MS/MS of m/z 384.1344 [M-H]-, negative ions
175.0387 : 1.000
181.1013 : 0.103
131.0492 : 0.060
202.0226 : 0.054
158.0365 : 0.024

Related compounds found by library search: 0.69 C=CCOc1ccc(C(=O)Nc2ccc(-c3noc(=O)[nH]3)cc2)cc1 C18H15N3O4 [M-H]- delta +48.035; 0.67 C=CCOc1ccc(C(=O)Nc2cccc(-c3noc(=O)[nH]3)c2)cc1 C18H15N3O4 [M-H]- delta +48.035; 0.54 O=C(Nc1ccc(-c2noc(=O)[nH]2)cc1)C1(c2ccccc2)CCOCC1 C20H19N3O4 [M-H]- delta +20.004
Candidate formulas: C17H20N7O2P (+0.2 ppm), C13H17F2N9O3 (-1.5 ppm), C23H19N3O3 (-2.5 ppm), C15H28FNO5S2 (+6.2 ppm), C14H24N7O2PS (-8.6 ppm); 107 CHNOPSFCl formulas within 10 ppm
What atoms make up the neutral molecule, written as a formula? C23H19N3O3
Q: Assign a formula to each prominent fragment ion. 181.1013 C14H13-; 131.0492 C9H7O-
Inferred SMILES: CC(C(=O)Nc1cccc(-c2noc(=O)[nH]2)c1)(c1ccccc1)c1ccccc1
Instrument: Bruker timsTOF Pro 2
Energy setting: 60 eV
CCS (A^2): 216.4
